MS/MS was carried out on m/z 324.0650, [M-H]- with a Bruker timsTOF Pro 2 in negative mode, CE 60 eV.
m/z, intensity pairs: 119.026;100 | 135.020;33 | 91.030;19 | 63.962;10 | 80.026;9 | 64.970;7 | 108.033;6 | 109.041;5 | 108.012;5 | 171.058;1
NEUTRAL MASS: 325.0732
CANDIDATE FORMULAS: C11H17F2N3O2S2 (-2.3 ppm), C13H15N3O5S (-3.0 ppm), C13H13ClFN5O2 (-5.9 ppm), C16H17ClFNOS (+6.0 ppm); 75 CHNOPSFCl formulas within 10 ppm
FORMULA: C13H15N3O5S
PRECURSOR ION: C13H14N3O5S-
FRAGMENTS: 135.020 C6H3N2O2-, 119.026 C6H3N2O-, 91.030 C5H3N2-
SMILES: Cc1oc(S(=O)(=O)N(C)C)cc1C(=O)Nc1ccncc1O
NAME: 5-(dimethylsulfamoyl)-N-(3-hydroxypyridin-4-yl)-2-methylfuran-3-carboxamide
